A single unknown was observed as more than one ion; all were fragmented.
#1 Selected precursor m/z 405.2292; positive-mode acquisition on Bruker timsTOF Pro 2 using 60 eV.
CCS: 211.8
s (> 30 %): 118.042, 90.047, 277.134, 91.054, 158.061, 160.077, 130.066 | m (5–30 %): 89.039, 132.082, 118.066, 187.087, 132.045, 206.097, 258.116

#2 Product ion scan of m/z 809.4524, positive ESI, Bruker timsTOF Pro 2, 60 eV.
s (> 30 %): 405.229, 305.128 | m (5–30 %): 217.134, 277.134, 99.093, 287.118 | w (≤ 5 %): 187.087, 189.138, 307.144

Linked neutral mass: 404.2219 from 405.2292 as [M+H]+; 404.2226 from 809.4524 as [2M+H]+
{"formula": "C24H28N4O2", "fragments": "from the [2M+H]+ precursor, 405.229 C24H29N4O2+, 305.128 C19H17N2O2+, 277.134 C18H17N2O+, 217.134 C13H17N2O+, 99.093 C5H11N2+", "smiles": "CN1CCN(Cc2ccc(C(=O)N3CCC4(C3)C(=O)Nc3ccccc34)cc2)CC1"}
